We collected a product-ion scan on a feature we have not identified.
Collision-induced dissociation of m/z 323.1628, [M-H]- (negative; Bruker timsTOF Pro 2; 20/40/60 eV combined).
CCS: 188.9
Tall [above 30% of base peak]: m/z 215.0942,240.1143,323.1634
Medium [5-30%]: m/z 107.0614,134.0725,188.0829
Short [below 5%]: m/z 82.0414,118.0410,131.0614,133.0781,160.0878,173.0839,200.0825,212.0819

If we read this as [M-H]-, the neutral should be 323.1628 + 1.0073 = 324.1701 Da.
Candidates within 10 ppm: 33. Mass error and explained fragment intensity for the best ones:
C17H20N6O +0.7 ppm, 100%
C9H24N8O3S +2.7 ppm, 86%
C12H20F4N6 +4.7 ppm, 95%
The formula C17H20N6O best accounts for the observed fragments, at +0.7 ppm and RDBE 11.
Here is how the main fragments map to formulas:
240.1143 C14H14N3O-, loss of C3H5N3
188.0829 C10H10N3O-, loss of C7H9N3
134.0725 C7H8N3-, loss of C10H11N3O
107.0614 C6H7N2-, loss of C11H12N4O
82.0414 C3H4N3-, loss of C14H15N3O
Best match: Cc1ccc2nc(CN3CCCCC3c3nnc[nH]3)cc(=O)n2c1 [C17H20N6O]
